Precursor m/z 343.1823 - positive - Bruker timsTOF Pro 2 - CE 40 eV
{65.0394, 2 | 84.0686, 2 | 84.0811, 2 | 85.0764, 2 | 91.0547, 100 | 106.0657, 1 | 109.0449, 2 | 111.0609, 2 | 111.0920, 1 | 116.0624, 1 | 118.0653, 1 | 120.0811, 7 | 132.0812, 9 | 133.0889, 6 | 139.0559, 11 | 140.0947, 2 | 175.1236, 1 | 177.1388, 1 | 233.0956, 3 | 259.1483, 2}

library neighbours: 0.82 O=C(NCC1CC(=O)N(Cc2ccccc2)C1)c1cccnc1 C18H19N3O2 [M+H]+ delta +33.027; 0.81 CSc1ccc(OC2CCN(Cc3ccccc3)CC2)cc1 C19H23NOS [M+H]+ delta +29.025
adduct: [M+H]+
formula: C20H23FN2O2
smiles: N1(Cc2ccccc2)CCN(C(=O)C(C)Oc2ccccc2F)CC1
